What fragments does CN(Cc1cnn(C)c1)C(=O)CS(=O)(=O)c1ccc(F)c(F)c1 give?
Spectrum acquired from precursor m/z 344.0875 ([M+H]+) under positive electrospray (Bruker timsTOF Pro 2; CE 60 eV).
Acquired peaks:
strong, 30-100%: 95.061
medium, 5-30%: 124.087
weak, 0-5%: 80.049, 83.061, 97.076, 110.072, 113.020
Collision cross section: 173.6
